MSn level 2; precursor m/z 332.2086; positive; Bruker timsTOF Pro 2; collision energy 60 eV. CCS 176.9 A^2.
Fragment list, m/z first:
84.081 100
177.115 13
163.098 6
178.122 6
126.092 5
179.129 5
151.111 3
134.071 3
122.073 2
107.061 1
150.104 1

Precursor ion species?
[M+H]+
Computed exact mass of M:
331.2008
Annotated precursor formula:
C17H26N5O2+
Fragment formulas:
177.115 C9H13N4+, 163.098 C8H11N4+, 84.081 C5H10N+
Which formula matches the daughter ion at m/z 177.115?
C9H13N4+
How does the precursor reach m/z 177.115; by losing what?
C8H13NO2
Diagnostic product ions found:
84.081 = tetrahydropyridinium (piperidine type)
Which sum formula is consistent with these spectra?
C17H25N5O2
Calculate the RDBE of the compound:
8
What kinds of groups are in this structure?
amide, aniline nitrogen, piperidine
Identify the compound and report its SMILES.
CC(=O)N1CCCCC1C(=O)N1CCc2nnc(N(C)C)cc2C1
What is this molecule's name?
1-{2-[3-(dimethylamino)-5H,6H,7H,8H-pyrido[4,3-c]pyridazine-6-carbonyl]piperidin-1-yl}ethan-1-one
